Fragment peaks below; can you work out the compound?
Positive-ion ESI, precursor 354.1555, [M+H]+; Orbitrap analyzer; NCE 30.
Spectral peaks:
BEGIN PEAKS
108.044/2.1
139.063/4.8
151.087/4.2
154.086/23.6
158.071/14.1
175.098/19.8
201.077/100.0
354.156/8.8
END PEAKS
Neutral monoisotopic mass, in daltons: 353.1488
State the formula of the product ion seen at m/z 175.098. C9H11N4+
Single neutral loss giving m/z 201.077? C8H11NO2
What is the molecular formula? C18H19N5O3
Calc. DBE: 12
Putative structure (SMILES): COc1ccc(OC)c(NC(=O)NCc2cccnc2-n2ccnc2)c1
